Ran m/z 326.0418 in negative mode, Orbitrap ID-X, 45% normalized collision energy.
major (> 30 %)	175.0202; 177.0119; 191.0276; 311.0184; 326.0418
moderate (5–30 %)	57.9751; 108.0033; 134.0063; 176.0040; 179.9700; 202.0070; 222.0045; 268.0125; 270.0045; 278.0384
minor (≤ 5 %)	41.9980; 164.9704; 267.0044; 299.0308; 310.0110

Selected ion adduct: [M-H]-
Write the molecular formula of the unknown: C16H13N3OS2
Q: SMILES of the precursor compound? CSc1cccc(C(=O)Nc2nc(-c3ccccn3)cs2)c1
